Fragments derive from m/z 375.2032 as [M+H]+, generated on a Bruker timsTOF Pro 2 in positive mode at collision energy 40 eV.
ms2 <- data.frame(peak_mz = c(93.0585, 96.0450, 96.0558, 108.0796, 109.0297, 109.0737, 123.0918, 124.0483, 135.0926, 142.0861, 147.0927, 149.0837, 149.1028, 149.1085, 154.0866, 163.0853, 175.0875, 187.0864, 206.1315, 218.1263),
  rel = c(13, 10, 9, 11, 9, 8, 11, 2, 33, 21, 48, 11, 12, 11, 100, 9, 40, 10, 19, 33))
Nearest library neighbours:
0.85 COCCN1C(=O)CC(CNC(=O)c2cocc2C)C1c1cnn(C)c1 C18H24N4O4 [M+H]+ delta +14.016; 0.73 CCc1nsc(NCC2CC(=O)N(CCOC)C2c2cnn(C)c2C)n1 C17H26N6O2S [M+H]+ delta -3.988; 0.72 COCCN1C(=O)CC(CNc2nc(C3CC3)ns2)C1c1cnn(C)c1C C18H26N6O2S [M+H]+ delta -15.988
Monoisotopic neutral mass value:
374.1954
Candidate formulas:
C19H26N4O4 (+1.4 ppm), C10H25F3N10S (+6.1 ppm), C24H26N2O2 (-9.4 ppm); 61 CHNOPSFCl formulas within 10 ppm
Q: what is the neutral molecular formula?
C19H26N4O4
Fragment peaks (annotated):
175.0875 C10H11N2O+; 154.0866 C8H12NO2+; 147.0927 C9H11N2+
Molecular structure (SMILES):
COCCN1C(=O)CC(CNC(=O)c2cocc2C)C1c1cnn(C)c1C
